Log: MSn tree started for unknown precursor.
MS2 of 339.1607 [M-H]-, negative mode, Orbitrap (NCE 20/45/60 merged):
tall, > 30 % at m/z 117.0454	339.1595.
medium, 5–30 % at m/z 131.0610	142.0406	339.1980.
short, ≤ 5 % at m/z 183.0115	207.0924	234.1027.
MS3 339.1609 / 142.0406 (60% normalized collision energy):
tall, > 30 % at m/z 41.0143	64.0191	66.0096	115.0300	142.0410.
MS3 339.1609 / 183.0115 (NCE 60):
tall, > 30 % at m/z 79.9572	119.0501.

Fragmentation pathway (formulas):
C22H19N4-, minus C14H15N gives C8H4N3-
Which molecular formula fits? C22H20N4
Class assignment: Diazanaphthalenes / Benzodiazines
Report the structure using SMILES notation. c1ccc(CNc2nc(NCc3ccccc3)c3ccccc3n2)cc1
Structure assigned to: DBeQ
